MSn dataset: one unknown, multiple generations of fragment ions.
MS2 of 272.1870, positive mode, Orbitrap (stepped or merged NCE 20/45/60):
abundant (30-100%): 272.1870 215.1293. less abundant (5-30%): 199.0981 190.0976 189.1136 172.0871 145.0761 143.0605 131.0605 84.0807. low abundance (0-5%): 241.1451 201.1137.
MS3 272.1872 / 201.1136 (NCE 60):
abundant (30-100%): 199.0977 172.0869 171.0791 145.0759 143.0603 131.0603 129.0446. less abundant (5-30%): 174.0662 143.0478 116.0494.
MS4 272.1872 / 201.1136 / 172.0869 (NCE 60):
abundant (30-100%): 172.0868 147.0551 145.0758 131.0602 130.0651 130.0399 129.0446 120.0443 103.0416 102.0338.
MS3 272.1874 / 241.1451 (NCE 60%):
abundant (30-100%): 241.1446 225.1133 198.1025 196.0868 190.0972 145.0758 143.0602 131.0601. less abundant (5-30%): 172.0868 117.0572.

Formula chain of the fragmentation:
C15H22N5+, minus C4H9N gives C11H13N4+, minus CH3N gives C10H10N3+
C15H22N5+, minus CH5N gives C14H17N4+
Adduct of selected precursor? [M+H]+
Best-fit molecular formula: C15H21N5
Connectivity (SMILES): CN1CCN(c2nc(N(C)C)c3ccccc3n2)CC1
